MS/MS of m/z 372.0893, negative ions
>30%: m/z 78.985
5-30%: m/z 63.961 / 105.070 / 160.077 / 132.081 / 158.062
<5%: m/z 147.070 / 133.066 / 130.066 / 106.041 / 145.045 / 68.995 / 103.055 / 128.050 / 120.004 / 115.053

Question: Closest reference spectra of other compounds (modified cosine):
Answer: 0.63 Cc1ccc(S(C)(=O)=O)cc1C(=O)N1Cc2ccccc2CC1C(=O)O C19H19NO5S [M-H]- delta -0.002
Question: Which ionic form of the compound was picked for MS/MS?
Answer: [M-H]-
Question: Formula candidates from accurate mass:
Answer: C10H18F2N5O6P (+0.8 ppm), C11H23N3O7S2 (-3.1 ppm), C19H19NO5S (-4.9 ppm), C10H21ClF4N3O3P (+5.5 ppm), C12H16F5N5OS (-8.0 ppm); 119 CHNOPSFCl formulas within 10 ppm
Question: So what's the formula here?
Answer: C19H19NO5S
Question: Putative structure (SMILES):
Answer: CS(=O)(=O)Cc1cccc(C(=O)N2Cc3ccccc3CC2C(=O)O)c1
Question: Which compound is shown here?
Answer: 2-[3-(methanesulfonylmethyl)benzoyl]-1,2,3,4-tetrahydroisoquinoline-3-carboxylic acid
Question: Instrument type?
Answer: Bruker timsTOF Pro 2
Question: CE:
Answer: 60 eV
Question: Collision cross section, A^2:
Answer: 239.7
